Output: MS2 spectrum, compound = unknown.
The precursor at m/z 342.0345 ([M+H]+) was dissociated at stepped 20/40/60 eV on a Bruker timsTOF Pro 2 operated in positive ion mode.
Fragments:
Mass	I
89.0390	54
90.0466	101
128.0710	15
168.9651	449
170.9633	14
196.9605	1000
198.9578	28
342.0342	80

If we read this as [M+H]+, the neutral should be 342.0345 - 1.0073 = 341.0272 Da.
Elemental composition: C14H16BrNO4, +2.8 ppm, RDBE 7.
The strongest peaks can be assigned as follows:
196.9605 C8H6BrO+, loss of C6H11NO3
168.9651 C7H6Br+, loss of C7H11NO4
90.0466 C7H6+, loss of C7H11BrNO4
89.0390 C7H5+, loss of C7H12BrNO4
Fragment-to-structure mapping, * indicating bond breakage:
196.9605 *C(=O)c1cc(Br)ccc1C
168.9651 *c1cc(Br)ccc1C
90.0466 *c1ccc(C)c(*)c1
89.0390 *c1ccc(C)c(*)c1
The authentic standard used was 2-[4-(5-bromo-2-methylbenzoyl)morpholin-2-yl]acetic acid, C14H16BrNO4, SMILES Cc1ccc(Br)cc1C(=O)N1CCOC(CC(=O)O)C1.
